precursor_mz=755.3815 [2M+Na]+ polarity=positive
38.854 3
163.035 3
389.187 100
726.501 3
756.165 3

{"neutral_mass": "366.1943", "formula": "C22H26N2O3", "instrument": "Bruker timsTOF Pro 2", "collision_energy": "60 eV", "ccs": "264.2"}
